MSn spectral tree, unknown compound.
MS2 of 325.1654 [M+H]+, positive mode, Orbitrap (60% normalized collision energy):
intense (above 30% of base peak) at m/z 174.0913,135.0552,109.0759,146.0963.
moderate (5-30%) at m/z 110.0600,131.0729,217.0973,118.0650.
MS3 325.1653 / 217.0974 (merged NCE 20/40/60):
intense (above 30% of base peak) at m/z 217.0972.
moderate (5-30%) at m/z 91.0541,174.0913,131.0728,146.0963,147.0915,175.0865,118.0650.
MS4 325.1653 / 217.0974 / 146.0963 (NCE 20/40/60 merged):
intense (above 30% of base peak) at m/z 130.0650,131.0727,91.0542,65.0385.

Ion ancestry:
C18H21N4O2+, minus C6H8N2 gives C12H13N2O2+, minus C2HNO2 gives C10H12N+
What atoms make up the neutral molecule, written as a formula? C18H20N4O2
In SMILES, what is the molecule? Cc1ccc(N2CC(NC(=O)Nc3cccc(C)n3)CC2=O)cc1
